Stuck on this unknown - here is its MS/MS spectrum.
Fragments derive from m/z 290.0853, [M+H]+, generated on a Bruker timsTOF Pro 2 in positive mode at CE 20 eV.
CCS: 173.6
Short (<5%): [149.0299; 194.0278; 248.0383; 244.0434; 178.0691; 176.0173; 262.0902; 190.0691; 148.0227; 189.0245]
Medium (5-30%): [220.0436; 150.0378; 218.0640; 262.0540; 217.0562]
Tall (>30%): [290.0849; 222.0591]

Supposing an [M+H]+ ion, M works out to 290.0853 - 1.0073 = 289.0780 Da.
With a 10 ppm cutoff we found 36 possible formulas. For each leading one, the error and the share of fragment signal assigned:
C15H15NO3S +2.6 ppm, 99%
C10H16ClN5OS +5.6 ppm, 94%
C9H16N5O2PS +6.2 ppm, 97%
C8H12FN7O2S +8.0 ppm, 90%
Most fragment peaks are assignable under C15H15NO3S, so it is kept (+2.6 ppm, RDBE 9).
Fragment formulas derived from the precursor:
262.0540 C13H12NO3S+, loss of ethylene (C2H4)
222.0591 C11H12NO2S+, loss of C4H4O
220.0436 C11H10NO2S+, loss of C4H6O
218.0640 C12H12NOS+, loss of C3H4O2
150.0378 C8H8NS+, loss of C7H8O3
Structure: CCOC(=O)c1cc2cc(NC(=O)C3CC3)ccc2s1 (C15H15NO3S).
